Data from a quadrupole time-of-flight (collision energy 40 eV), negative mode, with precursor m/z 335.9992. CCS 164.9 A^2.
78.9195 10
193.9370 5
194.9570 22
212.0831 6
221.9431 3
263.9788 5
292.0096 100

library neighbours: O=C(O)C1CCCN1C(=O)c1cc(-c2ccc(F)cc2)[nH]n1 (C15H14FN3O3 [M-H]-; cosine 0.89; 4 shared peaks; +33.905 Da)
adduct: [M-H]-
formula: C13H12BrN3O3
precursor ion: C13H11BrN3O3-
fragments: 292.0096 C12H11BrN3O-, 263.9788 C10H7BrN3O-, 212.0831 C12H10N3O-, 194.9570 C7H4BrN2-, 78.9195 Br-
neutral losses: CO2 (carbon dioxide) to 292.0096
smiles: O=C(O)C1CCCN1C(=O)c1n[nH]c2ccc(Br)cc12
